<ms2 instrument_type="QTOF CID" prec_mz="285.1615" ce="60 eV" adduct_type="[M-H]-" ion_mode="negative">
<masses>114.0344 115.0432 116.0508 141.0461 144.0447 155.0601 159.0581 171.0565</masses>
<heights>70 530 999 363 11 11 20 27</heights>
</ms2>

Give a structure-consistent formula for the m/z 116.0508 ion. C8H6N-. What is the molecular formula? C17H22N2O2. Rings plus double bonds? 8. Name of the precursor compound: N-(2-cyclohexyl-2-hydroxyethyl)-1H-indole-4-carboxamide. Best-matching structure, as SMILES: O=C(NCC(O)C1CCCCC1)c1cccc2[nH]ccc12.
